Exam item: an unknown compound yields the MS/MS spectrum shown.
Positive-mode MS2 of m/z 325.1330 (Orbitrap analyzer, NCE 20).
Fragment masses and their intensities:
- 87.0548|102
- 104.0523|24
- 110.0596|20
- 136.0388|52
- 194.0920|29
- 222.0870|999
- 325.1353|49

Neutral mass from [M+H]+: 325.1330 - 1.0073 = 324.1257 Da.
Got 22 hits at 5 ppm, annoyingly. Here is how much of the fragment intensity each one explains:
C14H20N4O3S +0.3 ppm, 100%
C12H22F2N4S2 +1.0 ppm, 84%
C9H21ClN8OS +3.0 ppm, 100%
C9H15F3N8O2 -4.0 ppm, 16%
Equal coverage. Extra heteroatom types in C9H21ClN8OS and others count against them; C14H20N4O3S stands (+0.3 ppm, RDBE 7).
Diagnostic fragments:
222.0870 C10H12N3O3+, loss of C4H9NS
136.0388 C7H6NO2+, loss of C7H15N3OS
87.0548 C3H7N2O+, loss of C11H14N2O2S
In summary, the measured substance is O=C1NCCN1C(=O)NCC(c1ccco1)N1CCSCC1, of composition C14H20N4O3S.
